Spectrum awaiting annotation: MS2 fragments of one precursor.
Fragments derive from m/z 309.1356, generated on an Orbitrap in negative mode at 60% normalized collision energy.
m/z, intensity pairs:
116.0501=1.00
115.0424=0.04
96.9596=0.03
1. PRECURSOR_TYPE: [M-H]-
2. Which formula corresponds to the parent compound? C17H18N4O2
3. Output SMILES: c1(C(=O)Nc2cnn(CC3CCCO3)c2)ccc2[nH]ccc2c1
